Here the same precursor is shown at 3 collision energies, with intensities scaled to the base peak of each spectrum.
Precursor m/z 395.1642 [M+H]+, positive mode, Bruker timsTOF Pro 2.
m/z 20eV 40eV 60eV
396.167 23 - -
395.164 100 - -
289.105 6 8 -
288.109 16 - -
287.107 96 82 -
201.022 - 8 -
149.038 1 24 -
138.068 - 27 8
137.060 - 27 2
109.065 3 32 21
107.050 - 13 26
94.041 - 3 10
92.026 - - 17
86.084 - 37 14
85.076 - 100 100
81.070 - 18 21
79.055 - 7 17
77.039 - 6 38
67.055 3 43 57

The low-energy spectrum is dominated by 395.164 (C19H27N2O5S+), the high-energy spectrum by 85.076 (C4H9N2+).
fragments: 287.107 C12H19N2O4S+; 138.068 C8H10O2+; 137.060 C8H9O2+; 109.065 C7H9O+; 107.050 C7H7O+; 92.026 C6H4O+; 86.084 C4H10N2+; 85.076 C4H9N2+
formula: C19H26N2O5S
smiles: COc1ccc(OC)c(S(=O)(=O)N2CCN(C(=O)CC3C=CCC3)CC2)c1
